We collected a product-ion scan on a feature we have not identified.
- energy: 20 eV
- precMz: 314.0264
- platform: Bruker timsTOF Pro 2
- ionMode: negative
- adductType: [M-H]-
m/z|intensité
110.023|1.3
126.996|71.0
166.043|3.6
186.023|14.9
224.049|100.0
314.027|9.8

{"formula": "C13H14ClNO4S", "smiles": "O=C(COc1ccccc1Cl)NC1(C(=O)O)CCSC1"}
